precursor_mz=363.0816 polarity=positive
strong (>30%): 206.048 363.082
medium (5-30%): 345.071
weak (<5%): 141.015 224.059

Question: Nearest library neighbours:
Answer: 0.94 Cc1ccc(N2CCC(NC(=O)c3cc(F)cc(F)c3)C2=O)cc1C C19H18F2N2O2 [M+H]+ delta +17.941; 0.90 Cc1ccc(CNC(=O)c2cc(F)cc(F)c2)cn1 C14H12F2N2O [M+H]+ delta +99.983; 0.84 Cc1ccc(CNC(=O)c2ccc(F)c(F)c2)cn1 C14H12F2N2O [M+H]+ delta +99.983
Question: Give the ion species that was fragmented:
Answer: [M+H]+
Question: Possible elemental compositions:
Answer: C12H18F4N2O2S2 (-0.7 ppm), C17H13ClF2N4O (-0.8 ppm), C11H16FN6O3PS (+4.7 ppm); 68 CHNOPSFCl formulas within 5 ppm
Question: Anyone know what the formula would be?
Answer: C17H13ClF2N4O
Question: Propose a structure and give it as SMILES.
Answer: O=C(NCCc1nc(-c2ccc(Cl)cc2)n[nH]1)c1cc(F)cc(F)c1
Question: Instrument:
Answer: Orbitrap ID-X
Question: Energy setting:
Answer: NCE 20%
